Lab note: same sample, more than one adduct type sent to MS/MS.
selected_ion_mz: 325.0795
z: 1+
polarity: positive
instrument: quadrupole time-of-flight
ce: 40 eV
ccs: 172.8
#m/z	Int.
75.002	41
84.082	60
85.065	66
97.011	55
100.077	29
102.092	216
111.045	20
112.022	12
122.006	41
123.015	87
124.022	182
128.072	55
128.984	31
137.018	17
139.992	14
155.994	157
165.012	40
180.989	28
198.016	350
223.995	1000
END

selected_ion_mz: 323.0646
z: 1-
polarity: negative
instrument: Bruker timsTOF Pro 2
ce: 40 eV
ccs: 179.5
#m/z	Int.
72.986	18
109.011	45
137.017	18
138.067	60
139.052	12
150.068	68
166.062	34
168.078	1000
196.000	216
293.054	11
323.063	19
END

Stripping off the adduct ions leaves 324.0722 from 325.0795 as [M+H]+, 324.0719 from 323.0646 as [M-H]-.
FORMULA	C13H16N4O2S2
FRAGMENTS	from the [M-H]- precursor, 196.000 C7H6N3S2-
SMILES	Cc1ccsc1-c1nsc(NC(=O)N2CCCC2CO)n1
